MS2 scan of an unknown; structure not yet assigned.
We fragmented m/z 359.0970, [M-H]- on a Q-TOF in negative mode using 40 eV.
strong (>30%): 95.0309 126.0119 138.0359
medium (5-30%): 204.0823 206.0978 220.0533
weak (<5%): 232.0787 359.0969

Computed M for [M-H]-: 359.0970 + 1.0073 = 360.1043
Even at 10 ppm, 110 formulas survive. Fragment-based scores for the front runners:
C19H18ClFN2O2 +0.5 ppm, 100%
C14H23F3O3S2 +0.6 ppm, 100%
C14H15F3N4O4 -0.7 ppm, 100%
C17H14F2N4O3 +2.4 ppm, 100%
Equal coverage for C19H18ClFN2O2 and C14H23F3O3S2 in the MS/MS; the formula we report is C19H18ClFN2O2 (+0.5 ppm, RDBE 11).
Assigned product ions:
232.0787 C13H11FNO2-, loss of C6H6ClN
220.0533 C12H11ClNO-, loss of C7H6FNO
138.0359 C7H5FNO-, loss of C12H12ClNO
126.0119 C6H5ClN-, loss of C13H12FNO2
95.0309 C6H4F-, loss of C13H13ClN2O2
Substructures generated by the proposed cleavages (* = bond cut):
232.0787 *C(=O)C1CCN(C(=O)c2ccc(F)cc2)CC1
220.0533 *CCC(CC*)C(=O)Nc1ccc(Cl)cc1
138.0359 *N(*)C(=O)c1ccc(F)cc1
126.0119 *Nc1ccc(Cl)cc1
Answer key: N-(4-chlorophenyl)-1-(4-fluorobenzoyl)piperidine-4-carboxamide (C19H18ClFN2O2); SMILES O=C(Nc1ccc(Cl)cc1)C1CCN(C(=O)c2ccc(F)cc2)CC1
Alternative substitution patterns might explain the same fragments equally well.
